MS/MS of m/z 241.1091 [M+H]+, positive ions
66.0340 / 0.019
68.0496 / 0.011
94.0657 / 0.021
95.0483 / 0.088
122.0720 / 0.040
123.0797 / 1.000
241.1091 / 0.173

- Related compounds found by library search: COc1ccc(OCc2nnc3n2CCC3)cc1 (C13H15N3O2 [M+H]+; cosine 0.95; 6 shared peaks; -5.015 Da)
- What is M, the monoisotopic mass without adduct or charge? 240.1011
- Formula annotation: C13H12N4O
- What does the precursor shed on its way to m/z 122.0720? C7H5NO
- What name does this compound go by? 4-({5H,6H,7H-pyrrolo[2,1-c][1,2,4]triazol-3-yl}methoxy)benzonitrile
- Translate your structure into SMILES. N#Cc1ccc(OCc2nnc3n2CCC3)cc1
- MS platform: Bruker timsTOF Pro 2
- Which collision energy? stepped 20/40/60 eV
- CCS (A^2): 162.7
